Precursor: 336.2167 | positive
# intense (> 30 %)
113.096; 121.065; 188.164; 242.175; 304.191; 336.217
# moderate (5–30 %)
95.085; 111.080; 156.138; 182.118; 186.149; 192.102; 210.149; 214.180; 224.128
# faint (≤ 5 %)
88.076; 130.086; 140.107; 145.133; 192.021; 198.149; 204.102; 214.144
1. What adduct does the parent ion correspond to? [M+H]+
2. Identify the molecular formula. C19H29NO4
3. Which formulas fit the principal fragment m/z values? 304.191 C18H26NO3+, 242.175 C13H24NO3+, 188.164 C10H22NO2+
4. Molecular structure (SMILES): COCCN(CC1(C)CCOCC1)C(=O)C(C)Oc1ccccc1
5. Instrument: Orbitrap ID-X
6. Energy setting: 20% (normalized)
